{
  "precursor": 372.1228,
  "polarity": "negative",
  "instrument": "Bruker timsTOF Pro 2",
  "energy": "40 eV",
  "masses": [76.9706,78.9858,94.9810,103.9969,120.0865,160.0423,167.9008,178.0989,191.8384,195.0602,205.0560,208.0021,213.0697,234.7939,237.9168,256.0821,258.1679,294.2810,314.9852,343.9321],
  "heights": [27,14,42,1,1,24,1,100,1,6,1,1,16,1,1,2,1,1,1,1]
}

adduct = [M+HCOO]-
formula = C14H21N3O4S
smiles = CN(c1cccc(CNC(=O)NC2CC(O)C2)c1)S(C)(=O)=O
name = 1-{[3-(N-methylmethanesulfonamido)phenyl]methyl}-3-[(1s,3s)-3-hydroxycyclobutyl]urea
